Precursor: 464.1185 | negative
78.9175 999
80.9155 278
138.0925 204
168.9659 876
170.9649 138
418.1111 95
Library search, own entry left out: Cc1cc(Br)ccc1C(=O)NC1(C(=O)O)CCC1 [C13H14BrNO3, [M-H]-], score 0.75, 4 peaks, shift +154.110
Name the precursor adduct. [M+HCOO]-
Neutral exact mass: 419.1208
What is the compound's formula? C20H26BrN3O2
Compound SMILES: Cc1noc(CCCC(=O)NC2(Cc3ccc(Br)cc3)CCCCC2)n1
Chemical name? N-{1-[(4-bromophenyl)methyl]cyclohexyl}-4-(3-methyl-1,2,4-oxadiazol-5-yl)butanamide
Instrument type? Bruker timsTOF Pro 2
CE: 40 eV
Collision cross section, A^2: 207.2
